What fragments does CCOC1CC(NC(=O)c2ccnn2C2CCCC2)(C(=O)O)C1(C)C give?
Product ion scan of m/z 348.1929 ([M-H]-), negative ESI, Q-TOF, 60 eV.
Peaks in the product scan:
strong (>30%): 108.0814 [C7H10N-] 107.0370 67.0295 [C3H3N2-]
medium (5-30%): 122.0612 [C7H8NO-] 106.0657 [C7H8N-]
weak (<5%): 136.0526 [C6H6N3O-] 121.0515 92.0498 [C6H6N-]
